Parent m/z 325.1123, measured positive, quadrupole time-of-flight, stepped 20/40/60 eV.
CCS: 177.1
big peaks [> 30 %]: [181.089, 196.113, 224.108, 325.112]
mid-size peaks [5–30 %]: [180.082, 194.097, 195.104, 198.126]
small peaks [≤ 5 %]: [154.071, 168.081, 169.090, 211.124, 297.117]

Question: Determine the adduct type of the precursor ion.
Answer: [M+H]+
Question: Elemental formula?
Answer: C17H16N4OS
Question: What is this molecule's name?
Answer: 7-methyl-N-(1,3,4-thiadiazol-2-yl)-1,2,3,4-tetrahydroacridine-9-carboxamide
Question: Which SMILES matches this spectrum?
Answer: C1CCc2c(nc3ccc(C)cc3c2C(=O)Nc2nncs2)C1
